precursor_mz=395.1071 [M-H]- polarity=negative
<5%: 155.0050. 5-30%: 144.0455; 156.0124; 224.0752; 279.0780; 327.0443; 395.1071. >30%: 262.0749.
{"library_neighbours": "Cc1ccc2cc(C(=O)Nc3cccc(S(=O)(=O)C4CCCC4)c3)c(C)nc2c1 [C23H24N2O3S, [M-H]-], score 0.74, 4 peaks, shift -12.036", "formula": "C21H20N2O4S", "groups": "amide, sulfone, benzene ring, pyridine", "smiles": "O=C(Nc1cccc(S(=O)(=O)C2CCCC2)c1)c1c[nH]c2ccccc2c1=O", "instrument": "Bruker timsTOF Pro 2", "collision_energy": "40 eV", "ccs": "197.7"}
